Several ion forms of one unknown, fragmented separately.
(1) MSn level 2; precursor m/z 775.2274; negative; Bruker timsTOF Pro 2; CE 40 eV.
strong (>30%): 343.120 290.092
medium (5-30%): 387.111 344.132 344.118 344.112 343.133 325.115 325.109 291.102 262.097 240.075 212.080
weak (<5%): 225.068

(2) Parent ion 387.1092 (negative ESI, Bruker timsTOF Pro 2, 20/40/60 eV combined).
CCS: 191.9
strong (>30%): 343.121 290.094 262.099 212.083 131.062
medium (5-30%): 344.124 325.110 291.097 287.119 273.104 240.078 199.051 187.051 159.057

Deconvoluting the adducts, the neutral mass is 388.1173 from 775.2274 as [2M-H]-, 388.1165 from 387.1092 as [M-H]-.
formula	C21H16N4O4
fragments	from the [M-H]- precursor, 343.121 C20H15N4O2-, 290.094 C17H12N3O2-, 262.099 C16H12N3O-, 240.078 C13H10N3O2-, 212.083 C12H10N3O-
smiles	c12nc(=O)c(-c3ccccc3)nn1C1(C(=O)O)CCC(=O)N1c1c(C)cccc1-2
